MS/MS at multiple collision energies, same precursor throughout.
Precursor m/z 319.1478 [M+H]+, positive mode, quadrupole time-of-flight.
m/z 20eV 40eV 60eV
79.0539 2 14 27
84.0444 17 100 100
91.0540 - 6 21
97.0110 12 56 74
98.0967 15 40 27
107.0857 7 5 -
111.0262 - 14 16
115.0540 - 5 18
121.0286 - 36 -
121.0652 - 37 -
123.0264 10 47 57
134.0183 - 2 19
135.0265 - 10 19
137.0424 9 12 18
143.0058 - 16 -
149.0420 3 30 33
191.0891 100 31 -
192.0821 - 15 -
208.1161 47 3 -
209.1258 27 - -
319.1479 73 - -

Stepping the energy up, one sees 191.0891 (C12H15S+) lose its lead to 84.0444 (C4H6NO+).
1. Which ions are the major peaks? 208.1161 C12H18NS+, 191.0891 C12H15S+, 149.0420 C9H9S+, 137.0424 C8H9S+, 135.0265 C8H7S+, 134.0183 C8H6S+, 123.0264 C7H7S+, 121.0652 C8H9O+
2. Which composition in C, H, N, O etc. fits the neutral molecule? C17H22N2O2S
3. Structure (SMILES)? O=C1CCC(C(=O)N2CCCCCC2C=Cc2cccs2)N1
